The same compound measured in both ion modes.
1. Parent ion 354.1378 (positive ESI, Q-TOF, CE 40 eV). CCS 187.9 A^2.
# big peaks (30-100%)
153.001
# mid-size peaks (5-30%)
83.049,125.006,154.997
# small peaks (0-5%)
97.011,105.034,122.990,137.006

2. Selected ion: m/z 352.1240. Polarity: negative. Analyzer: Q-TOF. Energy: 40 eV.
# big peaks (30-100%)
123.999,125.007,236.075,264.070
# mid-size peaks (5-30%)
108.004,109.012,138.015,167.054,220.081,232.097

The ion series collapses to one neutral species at 353.1305 from 354.1378 as [M+H]+, 353.1313 from 352.1240 as [M-H]-.
Formula:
C17H23NO5S
Peak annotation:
from the [M-H]- precursor, 264.070 C13H14NO3S-; 236.075 C12H14NO2S-; 125.007 C6H5OS-; 123.999 C6H4OS-; 108.004 C6H4S-
Record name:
2-[N-(oxan-4-yl)-1-[4-(propane-2-sulfinyl)phenyl]formamido]acetic acid
Elucidated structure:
CC(C)S(=O)c1ccc(C(=O)N(CC(=O)O)C2CCOCC2)cc1
